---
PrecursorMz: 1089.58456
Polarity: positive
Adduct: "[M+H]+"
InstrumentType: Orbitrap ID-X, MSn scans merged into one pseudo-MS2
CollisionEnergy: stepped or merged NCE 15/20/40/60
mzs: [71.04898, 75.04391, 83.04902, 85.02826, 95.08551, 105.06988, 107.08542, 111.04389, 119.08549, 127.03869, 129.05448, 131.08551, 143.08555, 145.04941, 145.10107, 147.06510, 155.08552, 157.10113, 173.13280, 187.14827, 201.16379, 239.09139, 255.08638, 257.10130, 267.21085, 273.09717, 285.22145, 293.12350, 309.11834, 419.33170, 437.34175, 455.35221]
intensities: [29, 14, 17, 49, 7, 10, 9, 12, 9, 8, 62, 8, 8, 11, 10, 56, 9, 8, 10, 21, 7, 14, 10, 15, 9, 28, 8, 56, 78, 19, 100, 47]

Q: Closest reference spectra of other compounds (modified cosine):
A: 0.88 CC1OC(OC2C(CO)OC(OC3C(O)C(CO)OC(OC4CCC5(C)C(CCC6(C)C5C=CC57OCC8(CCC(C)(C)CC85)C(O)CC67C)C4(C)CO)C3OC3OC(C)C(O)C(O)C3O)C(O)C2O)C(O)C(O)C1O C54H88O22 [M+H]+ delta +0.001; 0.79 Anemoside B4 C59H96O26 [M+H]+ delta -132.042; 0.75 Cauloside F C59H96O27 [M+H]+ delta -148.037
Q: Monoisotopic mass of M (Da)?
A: 1088.5767
Q: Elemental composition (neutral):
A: C54H88O22
Q: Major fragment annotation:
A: 147.06510 C6H11O4+; 129.05448 C6H9O3+; 85.02826 C4H5O2+
Q: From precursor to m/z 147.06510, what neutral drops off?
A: C48H78O18
Q: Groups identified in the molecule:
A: alcohol; glycoside
Q: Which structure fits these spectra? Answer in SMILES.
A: CC1OC(OC2C(OC3CCC4(C)C(CCC5(C)C4C=CC46OCC7(CCC(C)(C)CC74)C(OC4OC(C)C(O)C(O)C4O)CC56C)C3(C)CO)OC(CO)C(O)C2OC2OC(CO)C(O)C(O)C2O)C(O)C(O)C1O
